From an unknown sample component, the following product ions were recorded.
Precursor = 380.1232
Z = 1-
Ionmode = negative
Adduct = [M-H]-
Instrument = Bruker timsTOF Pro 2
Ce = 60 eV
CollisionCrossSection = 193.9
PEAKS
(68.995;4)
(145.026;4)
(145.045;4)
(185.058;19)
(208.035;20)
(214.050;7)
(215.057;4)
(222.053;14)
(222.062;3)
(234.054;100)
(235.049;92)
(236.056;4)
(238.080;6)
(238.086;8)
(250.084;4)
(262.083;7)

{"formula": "C18H18F3N3O3", "rdbe": "10", "name": "N-{cyclobutyl[3-(trifluoromethyl)phenyl]methyl}-1-methyl-2,4-dioxo-1,2,3,4-tetrahydropyrimidine-5-carboxamide", "smiles": "Cn1cc(C(=O)NC(c2cccc(C(F)(F)F)c2)C2CCC2)c(=O)[nH]c1=O"}
